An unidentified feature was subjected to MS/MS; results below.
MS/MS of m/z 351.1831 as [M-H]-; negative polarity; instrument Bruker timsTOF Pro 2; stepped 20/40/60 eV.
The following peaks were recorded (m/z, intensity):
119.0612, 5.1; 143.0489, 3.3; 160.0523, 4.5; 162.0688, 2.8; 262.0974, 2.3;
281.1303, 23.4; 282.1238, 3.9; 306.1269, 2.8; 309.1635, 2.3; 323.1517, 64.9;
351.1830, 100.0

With [M-H]- as the ion type, we get M = 351.1831 + 1.0073 = 352.1904.
Candidates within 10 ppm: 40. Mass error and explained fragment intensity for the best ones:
C13H24N10S -0.7 ppm, 95%
C20H24N4O2 +1.3 ppm, 100%
C15H25ClN8 +3.7 ppm, 98%
C15H24F4N4O +5.0 ppm, 94%
C13H21FN10O +5.7 ppm, 98%
C20H24N4O2 was retained as the molecular formula: +1.3 ppm, RDBE 11, best fragment agreement.
Main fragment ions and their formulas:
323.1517 C18H19N4O2-, loss of ethylene (C2H4)
282.1238 C16H16N3O2-, loss of C4H7N
160.0523 C8H6N3O-, loss of C12H17NO
143.0489 C10H7O-, loss of C10H16N4O
119.0612 C7H7N2-, loss of C13H16N2O2
Identity: 2-amino-6-{1-[1-(2-methylphenyl)cyclobutanecarbonyl]pyrrolidin-3-yl}pyrimidin-4-ol, C20H24N4O2, structure Cc1ccccc1C1(C(=O)N2CCC(c3cc(O)nc(N)n3)C2)CCC1.
